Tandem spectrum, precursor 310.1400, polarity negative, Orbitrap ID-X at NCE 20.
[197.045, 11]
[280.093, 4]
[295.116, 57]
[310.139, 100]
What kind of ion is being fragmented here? [M-H]-
Which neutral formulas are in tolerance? C9H22ClN7O3 (0.0 ppm), C14H21N3O5 (-2.7 ppm), C13H27FNO2PS (-3.7 ppm), C20H19F2N (-4.1 ppm), C14H27ClFNOS (-4.2 ppm); 11 CHNOPSFCl formulas within 5 ppm
Which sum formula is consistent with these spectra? C14H21N3O5
Which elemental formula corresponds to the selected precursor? C14H20N3O5-
Annotate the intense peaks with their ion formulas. 295.116 C13H17N3O5-; 280.093 C12H14N3O5-; 197.045 C9H9O5-
Structural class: Benzoic acids and derivatives
Identified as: Leonurine
Translate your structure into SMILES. C(CCOC(=O)c1cc(OC)c(O)c(OC)c1)CN=C(N)N
Associated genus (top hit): Leonurus
